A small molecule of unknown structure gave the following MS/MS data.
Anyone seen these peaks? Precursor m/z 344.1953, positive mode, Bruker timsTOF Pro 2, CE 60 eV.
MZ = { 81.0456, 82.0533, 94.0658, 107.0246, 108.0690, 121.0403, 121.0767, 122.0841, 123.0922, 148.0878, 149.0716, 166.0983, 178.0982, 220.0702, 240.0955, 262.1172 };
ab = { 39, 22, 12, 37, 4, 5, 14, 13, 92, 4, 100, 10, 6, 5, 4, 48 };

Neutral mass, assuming [M+H]+: 344.1953 - 1.0073 = 343.1880 Da.
Accurate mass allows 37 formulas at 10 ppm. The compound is C17H24F3N3O (+2.6 ppm, 6 rings plus double bonds).
Major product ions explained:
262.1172 C11H15F3N3O+, loss of C6H10
178.0982 C9H12N3O+, loss of C8H13F3
166.0983 C8H12N3O+, loss of C9H13F3
149.0716 C8H9N2O+, loss of C9H16F3N
123.0922 C7H11N2+, loss of C10H14F3NO
122.0841 C7H10N2+, loss of C10H15F3NO
121.0403 C6H5N2O+, loss of C11H20F3N
107.0246 C5H3N2O+, loss of C12H22F3N
82.0533 C4H6N2+, loss of C13H19F3NO
Cleavage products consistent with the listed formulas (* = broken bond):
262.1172 *N(CCC(F)(F)F)C(=O)c1cnc2n1CCCC2
178.0982 *CN(*)C(=O)c1cnc2n1CCCC2
166.0983 *N(*)C(=O)c1cnc2n1CCCC2
149.0716 *C(=O)c1cnc2n1CCCC2
Matched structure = N-cyclohexyl-N-(3,3,3-trifluoropropyl)-5H,6H,7H,8H-imidazo[1,2-a]pyridine-3-carboxamide, C17H24F3N3O, O=C(c1cnc2n1CCCC2)N(CCC(F)(F)F)C1CCCCC1
